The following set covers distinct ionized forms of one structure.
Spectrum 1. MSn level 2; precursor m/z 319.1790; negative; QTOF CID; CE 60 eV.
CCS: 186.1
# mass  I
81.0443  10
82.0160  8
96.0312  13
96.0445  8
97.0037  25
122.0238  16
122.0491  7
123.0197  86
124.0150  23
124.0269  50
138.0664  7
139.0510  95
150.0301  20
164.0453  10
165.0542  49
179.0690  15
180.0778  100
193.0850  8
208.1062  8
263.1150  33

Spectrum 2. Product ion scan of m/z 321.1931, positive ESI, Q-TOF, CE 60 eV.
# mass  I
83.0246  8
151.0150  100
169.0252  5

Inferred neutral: 320.1863 from 319.1790 as [M-H]-, 320.1858 from 321.1931 as [M+H]+
Molecular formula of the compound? C16H24N4O3
Major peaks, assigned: from the [M-H]- precursor, 263.1150 C12H15N4O3-, 180.0778 C8H10N3O2-, 150.0301 C6H4N3O2-, 124.0269 C5H4N2O2-, 123.0197 C5H3N2O2-
Tentative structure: Cn1nc(C(=O)NC2(C)CCC2)c(O)c1C(=O)NC1(C)CCC1
